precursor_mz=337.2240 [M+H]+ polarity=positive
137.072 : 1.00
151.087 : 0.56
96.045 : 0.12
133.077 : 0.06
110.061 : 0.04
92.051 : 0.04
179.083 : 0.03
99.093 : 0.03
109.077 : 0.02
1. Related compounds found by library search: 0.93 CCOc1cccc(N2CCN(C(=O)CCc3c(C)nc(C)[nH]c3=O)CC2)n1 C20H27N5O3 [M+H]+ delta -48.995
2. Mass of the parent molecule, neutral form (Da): 336.2161
3. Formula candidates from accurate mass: C17H28N4O3 (+1.7 ppm), C17H28F4N2 (-6.4 ppm), C14H32N4O3S (-8.3 ppm), C13H24N10O (+9.7 ppm); 19 CHNOPSFCl formulas within 10 ppm
4. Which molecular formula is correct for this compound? C17H28N4O3
5. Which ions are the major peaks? 179.083 C9H11N2O2+, 151.087 C8H11N2O+, 137.072 C7H9N2O+, 133.077 C8H9N2+, 110.061 C6H8NO+, 96.045 C5H6NO+, 92.051 C6H6N+
6. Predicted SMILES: C1CN(CCOC)CCCN1C(=O)CCc1c(C)nc(C)[nH]c1=O
7. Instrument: Bruker timsTOF Pro 2
8. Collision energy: 60 eV
9. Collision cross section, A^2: 177.1
